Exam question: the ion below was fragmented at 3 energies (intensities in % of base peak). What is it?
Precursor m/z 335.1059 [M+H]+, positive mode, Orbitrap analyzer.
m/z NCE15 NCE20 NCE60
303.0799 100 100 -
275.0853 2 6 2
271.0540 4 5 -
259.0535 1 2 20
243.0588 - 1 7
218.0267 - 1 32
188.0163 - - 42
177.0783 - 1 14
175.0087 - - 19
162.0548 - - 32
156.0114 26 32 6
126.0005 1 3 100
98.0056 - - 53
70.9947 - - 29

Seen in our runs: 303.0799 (C15H15N2O3S+) tops the low-energy scan, 126.0005 (C5H4NOS+) tops the high-energy scan.
{"fragments": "303.0799 C15H15N2O3S+; 259.0535 C13H11N2O2S+; 177.0783 C10H11NO2+; 162.0548 C9H8NO2+; 156.0114 C6H6NO2S+; 126.0005 C5H4NOS+; 98.0056 C4H4NS+", "formula": "C16H18N2O4S", "smiles": "COCc1ncsc1C(=O)N1CC(C)Oc2ccc(OC)cc21", "name": "6-methoxy-4-[4-(methoxymethyl)-1,3-thiazole-5-carbonyl]-2-methyl-3,4-dihydro-2H-1,4-benzoxazine"}
